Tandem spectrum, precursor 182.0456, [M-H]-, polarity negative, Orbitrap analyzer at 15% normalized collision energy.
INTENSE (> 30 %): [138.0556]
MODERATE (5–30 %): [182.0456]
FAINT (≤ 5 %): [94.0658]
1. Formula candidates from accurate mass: C6H11F2NOS (-0.4 ppm), C8H9NO4 (-1.5 ppm)
2. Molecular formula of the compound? C8H9NO4
3. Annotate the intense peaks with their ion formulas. 138.0556 C7H8NO2-
4. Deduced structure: Cc1cc(O)cc(=O)n1CC(=O)O
